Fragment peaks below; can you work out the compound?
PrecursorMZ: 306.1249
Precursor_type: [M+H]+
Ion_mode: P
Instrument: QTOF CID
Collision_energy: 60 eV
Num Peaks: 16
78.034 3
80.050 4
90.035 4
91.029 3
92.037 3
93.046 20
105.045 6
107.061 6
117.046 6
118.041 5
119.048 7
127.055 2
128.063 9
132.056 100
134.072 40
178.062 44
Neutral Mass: 305.1164
Precursor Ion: C18H16N3O2+
Fragments: 178.062 C8H8N3O2+; 134.072 C7H8N3+; 132.056 C7H6N3+; 128.063 C10H8+; 119.048 C8H7O+
Formula: C18H15N3O2
Rdbe: 13
Groups: ester, benzene ring, pyridine, imidazole, alkyne
Smiles: C(C#C)(Cc1ccccc1)OC(=O)c1cnc2c(c1)ncn2C
